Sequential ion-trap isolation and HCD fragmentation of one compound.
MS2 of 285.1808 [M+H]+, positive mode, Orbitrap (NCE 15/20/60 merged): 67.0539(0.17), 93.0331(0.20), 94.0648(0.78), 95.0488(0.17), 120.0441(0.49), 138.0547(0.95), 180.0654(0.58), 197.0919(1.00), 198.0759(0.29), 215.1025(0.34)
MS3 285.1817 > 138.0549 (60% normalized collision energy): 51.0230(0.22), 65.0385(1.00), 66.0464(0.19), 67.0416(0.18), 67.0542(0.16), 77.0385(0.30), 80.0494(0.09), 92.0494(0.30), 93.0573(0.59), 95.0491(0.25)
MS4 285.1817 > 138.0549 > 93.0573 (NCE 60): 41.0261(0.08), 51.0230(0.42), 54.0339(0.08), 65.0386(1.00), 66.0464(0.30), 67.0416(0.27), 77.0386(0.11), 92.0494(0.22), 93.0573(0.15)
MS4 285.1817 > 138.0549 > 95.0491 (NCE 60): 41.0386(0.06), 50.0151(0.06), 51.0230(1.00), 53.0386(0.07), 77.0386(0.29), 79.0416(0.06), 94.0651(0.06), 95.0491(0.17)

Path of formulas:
C14H25N2O4+ -(C7H17NO2)-> C7H8NO2+ -(CHO2)-> C6H7N+
C14H25N2O4+ -(C7H17NO2)-> C7H8NO2+ -(CHNO)-> C6H7O+
Question: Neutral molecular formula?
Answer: C14H24N2O4
Question: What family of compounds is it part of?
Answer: Organic acids and derivatives > Carboxylic acids and derivatives > Amino acids, peptides, and analogues
Question: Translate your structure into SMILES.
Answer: CCC(CC)OC1C=C(C(=O)O)CC(N)C1NC(C)=O
Question: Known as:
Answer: Oseltamivir acid
